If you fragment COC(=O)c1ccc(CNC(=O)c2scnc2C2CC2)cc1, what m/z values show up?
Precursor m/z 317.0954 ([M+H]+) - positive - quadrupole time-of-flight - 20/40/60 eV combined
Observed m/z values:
moz: [77.0392, 90.0469, 91.0547, 121.0652, 149.0600, 152.0168, 285.0698, 317.0962]
abundance: [9, 7, 11, 100, 91, 8, 14, 58]
annotation: ["C6H5+", "C7H6+", "C7H7+", "C8H9O+", "C9H9O2+", "C7H6NOS+", "C15H13N2O2S+", "C16H17N2O3S+"]
